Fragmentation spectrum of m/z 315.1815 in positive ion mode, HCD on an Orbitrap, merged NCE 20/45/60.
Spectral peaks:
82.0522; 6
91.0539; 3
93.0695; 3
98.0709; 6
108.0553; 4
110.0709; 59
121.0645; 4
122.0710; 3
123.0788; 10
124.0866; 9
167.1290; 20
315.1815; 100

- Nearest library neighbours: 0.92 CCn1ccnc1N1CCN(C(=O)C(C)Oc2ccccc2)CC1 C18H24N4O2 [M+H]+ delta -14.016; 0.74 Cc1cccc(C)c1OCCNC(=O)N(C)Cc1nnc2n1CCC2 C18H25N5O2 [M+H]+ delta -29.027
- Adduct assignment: [M+H]+
- Give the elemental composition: C17H22N4O2
- Annotate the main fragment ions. 167.1290 C8H15N4+; 123.0788 C6H9N3+; 110.0709 C5H8N3+
- How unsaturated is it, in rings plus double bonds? 9
- SMILES: Cc1ccc(OCC(=O)N2CCN(c3nccn3C)CC2)cc1
